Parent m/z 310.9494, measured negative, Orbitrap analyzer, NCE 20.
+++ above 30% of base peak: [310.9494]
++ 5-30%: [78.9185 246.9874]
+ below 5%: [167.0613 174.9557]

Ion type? [M-H]-. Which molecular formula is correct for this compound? C11H9BrN2O2S. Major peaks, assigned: 78.9185 Br-. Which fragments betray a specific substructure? 78.9185 = bromide. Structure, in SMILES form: O=S(=O)(Nc1ccc(Br)cn1)c1ccccc1.
